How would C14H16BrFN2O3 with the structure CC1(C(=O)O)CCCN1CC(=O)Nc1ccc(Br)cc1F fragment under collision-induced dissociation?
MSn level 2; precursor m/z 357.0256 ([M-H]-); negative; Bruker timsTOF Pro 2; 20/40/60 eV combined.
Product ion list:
mz, relative abundance, Annotation
78.9189, 41, Br-
124.0768, 3, C7H10NO-
140.0717, 12, C7H10NO2-
168.0667, 11, C8H10NO3-
184.9486, 5, 
187.9519, 54, C6H4BrFN-
195.9400, 3, C7H3BrNO-
264.9981, 8, C11H10BrN2O-
285.0048, 9, C11H11BrFN2O-
293.0296, 8, C13H14BrN2O-
357.0260, 100, C14H15BrFN2O3-
Collision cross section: 173.5
